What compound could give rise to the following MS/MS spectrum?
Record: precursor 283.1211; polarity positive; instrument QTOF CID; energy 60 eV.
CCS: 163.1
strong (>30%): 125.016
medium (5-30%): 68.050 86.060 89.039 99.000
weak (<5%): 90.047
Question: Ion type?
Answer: [M+H]+
Question: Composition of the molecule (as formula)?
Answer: C14H19ClN2O2
Question: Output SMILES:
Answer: c1cccc(Cl)c1CN(CC)C(=O)C1CC(O)CN1
